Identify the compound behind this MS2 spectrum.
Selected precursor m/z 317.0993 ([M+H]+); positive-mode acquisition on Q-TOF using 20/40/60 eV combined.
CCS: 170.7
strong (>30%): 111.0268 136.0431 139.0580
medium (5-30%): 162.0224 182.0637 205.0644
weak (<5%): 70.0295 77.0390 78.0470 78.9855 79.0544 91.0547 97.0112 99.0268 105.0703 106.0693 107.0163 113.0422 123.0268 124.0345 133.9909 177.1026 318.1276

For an [M+H]+ ion, the uncharged species has mass 317.0993 - 1.0073 = 316.0920 Da.
formula_candidates=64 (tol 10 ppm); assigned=C13H20N2O3S2; error=+1.5 ppm; rdbe=5
MS2 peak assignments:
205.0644 C7H13N2O3S+, loss of C6H8S
182.0637 C9H12NOS+, loss of C4H9NO2S
162.0224 C5H8NO3S+, loss of C8H13NS
139.0580 C8H11S+, loss of C5H10N2O3S
136.0431 C4H10NO2S+, loss of C9H11NOS
124.0345 C7H8S+, loss of C6H13N2O3S
111.0268 C6H7S+, loss of C7H14N2O3S
97.0112 C5H5S+, loss of C8H16N2O3S
The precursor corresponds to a C13H20N2O3S2 species with structure Cc1ccc(CC(C)NC(=O)N2CCS(=O)(=O)CC2)s1.
